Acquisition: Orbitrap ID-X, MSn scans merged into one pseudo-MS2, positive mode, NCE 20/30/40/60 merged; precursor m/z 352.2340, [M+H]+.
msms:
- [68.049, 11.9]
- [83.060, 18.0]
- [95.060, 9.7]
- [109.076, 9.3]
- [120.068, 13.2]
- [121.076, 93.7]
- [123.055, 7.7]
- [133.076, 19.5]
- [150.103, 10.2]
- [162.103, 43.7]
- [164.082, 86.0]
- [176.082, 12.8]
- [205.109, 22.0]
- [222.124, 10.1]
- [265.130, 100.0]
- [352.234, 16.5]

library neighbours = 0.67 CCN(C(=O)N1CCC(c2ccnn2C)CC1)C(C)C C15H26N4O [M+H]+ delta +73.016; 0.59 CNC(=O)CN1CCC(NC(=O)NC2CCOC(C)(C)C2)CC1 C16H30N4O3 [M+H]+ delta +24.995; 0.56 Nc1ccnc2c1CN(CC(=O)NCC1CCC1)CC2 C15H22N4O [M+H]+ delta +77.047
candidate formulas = C15H31F2N5S (-0.3 ppm), C17H29N5O3 (-0.9 ppm), C16H33NO7 (+2.9 ppm); 8 CHNOPSFCl formulas within 5 ppm
formula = C17H29N5O3
smiles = COCC(=O)NC1CN(C(=O)N(C)CC(C)C)CC1c1nccn1C
